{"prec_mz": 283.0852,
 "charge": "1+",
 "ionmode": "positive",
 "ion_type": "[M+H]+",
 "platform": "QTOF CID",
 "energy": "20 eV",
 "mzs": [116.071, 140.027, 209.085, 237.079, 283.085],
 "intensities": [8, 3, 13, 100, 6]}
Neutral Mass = 282.0771
Candidate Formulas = C12H7FN8 (+0.5 ppm), C13H15ClN2O3 (+2.8 ppm), C12H20Cl2O3 (-3.6 ppm), C8H15FN4O4S (-6.7 ppm); 34 CHNOPSFCl formulas within 10 ppm
Formula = C13H15ClN2O3
Fragments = 237.079 C12H14ClN2O+, 209.085 C11H14ClN2+, 116.071 C5H10NO2+
Smiles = CN(CC(=O)O)C1CCN(c2ccccc2Cl)C1=O
